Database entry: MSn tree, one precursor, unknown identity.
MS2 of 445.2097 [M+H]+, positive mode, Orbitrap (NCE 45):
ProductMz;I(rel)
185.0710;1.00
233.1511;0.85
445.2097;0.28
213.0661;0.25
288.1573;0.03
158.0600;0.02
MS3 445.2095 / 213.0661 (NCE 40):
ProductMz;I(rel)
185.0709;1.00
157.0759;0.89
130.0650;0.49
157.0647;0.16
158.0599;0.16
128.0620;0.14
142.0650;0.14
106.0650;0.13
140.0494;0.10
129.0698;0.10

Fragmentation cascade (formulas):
C23H25N8O2+, minus C11H16N6 gives C12H9N2O2+
Q: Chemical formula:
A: C23H24N8O2
Q: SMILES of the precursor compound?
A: Cc1nnc2ccc(N3CCCN(C(=O)Cn4nc(-c5ccccc5)ccc4=O)CC3)nn12
